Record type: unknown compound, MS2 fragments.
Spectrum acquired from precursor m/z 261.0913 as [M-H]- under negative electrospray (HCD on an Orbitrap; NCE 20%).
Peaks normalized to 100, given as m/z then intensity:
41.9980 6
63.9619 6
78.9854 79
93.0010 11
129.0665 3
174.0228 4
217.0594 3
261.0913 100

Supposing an [M-H]- ion, M works out to 261.0913 + 1.0073 = 262.0986 Da.
A 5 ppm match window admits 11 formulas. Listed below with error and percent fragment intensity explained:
C10H18N2O4S -0.6 ppm, 98%
C8H12F2N6O2 -1.5 ppm, 12%
C11H11FN6O +2.8 ppm, 9%
C9H16FN4O2P -3.5 ppm, 8%
C10H16ClFN4O -4.2 ppm, 5%
Unlike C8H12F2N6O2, C10H18N2O4S can explain m/z 78.9854, namely as CH3O2S-.
Fragment-based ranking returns C10H18N2O4S; error = -0.6 ppm, RDBE = 3.
The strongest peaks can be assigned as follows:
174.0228 C6H8NO3S-, loss of morpholine (C4H9NO)
129.0665 C5H9N2O2-, loss of C5H8O2S
93.0010 C2H5O2S-, loss of C8H12N2O2
78.9854 CH3O2S-, loss of C9H14N2O2
63.9619 O2S-, loss of C10H17N2O2
41.9980 CNO-, loss of C9H17NO3S; cyanate
The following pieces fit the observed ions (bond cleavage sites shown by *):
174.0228 *C(=O)NC1CCCS(=O)(=O)C1
129.0665 *NC(=O)N1CCOCC1
In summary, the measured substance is O=C(NC1CCCS(=O)(=O)C1)N1CCOCC1, of composition C10H18N2O4S.
